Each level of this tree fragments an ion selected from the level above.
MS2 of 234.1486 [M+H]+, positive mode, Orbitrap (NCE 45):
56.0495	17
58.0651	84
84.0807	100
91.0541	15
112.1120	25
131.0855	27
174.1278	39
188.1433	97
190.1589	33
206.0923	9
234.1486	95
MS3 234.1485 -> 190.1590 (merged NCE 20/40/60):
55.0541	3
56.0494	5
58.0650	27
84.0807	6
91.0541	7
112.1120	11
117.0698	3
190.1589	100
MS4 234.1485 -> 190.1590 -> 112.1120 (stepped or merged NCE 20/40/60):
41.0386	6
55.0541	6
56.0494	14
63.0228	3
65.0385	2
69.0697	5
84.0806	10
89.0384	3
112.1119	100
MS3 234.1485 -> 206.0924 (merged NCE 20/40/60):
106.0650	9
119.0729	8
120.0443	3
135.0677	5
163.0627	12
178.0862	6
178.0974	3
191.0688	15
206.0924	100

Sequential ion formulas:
C14H20NO2+ -(CO2)-> C13H20N+ -(C6H6)-> C7H14N+
Which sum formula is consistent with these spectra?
C14H19NO2
Predicted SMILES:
CCN1CCC(C(=O)O)(c2ccccc2)CC1
